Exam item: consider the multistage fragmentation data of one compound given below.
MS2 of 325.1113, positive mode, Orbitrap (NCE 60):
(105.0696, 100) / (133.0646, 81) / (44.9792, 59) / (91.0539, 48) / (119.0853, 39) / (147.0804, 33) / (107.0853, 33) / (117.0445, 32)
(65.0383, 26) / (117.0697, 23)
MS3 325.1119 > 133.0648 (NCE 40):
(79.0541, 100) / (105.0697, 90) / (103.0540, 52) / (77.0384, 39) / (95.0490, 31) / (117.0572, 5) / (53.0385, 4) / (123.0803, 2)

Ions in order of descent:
C17H17N4OS+ -(C8H8N4S)-> C9H9O+
Adduct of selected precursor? [M+H]+. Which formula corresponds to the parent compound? C17H16N4OS. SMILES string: Cc1ccc(C)c(C(=O)CSc2nnnn2-c2ccccc2)c1.
